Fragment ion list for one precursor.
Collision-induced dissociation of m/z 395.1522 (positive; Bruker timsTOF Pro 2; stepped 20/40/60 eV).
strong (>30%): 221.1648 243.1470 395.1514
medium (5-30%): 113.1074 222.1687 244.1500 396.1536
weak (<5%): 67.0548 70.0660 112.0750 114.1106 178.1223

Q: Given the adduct [M+Na]+, what is the neutral mass? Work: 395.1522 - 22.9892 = 372.1630 Da.
formula_candidates=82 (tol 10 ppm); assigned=C19H24N4O2S; error=+2.6 ppm; rdbe=10
Product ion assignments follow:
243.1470 C13H20N2NaO+, loss of C6H4N2OS
221.1648 C13H21N2O+, loss of C6H3N2NaOS
113.1074 C6H13N2+, loss of C13H11N2NaO2S
Verdict: CC(c1nc(-c2cccs2)no1)N1CCN(C(=O)CC2C=CCC2)CC1 (formula C19H24N4O2S).
